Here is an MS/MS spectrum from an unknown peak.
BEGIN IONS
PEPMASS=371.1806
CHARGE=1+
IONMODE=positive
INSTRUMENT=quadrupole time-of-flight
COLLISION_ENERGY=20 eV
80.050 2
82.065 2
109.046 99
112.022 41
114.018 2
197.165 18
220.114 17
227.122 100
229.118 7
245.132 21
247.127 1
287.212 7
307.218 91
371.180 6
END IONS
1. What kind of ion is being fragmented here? [M+H]+
2. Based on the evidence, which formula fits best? C18H27FN2O3S
3. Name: 1-[(4-fluorophenyl)methanesulfonyl]-N-(3-methylbutan-2-yl)piperidine-4-carboxamide
4. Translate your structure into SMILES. CC(C)C(C)NC(=O)C1CCN(S(=O)(=O)Cc2ccc(F)cc2)CC1
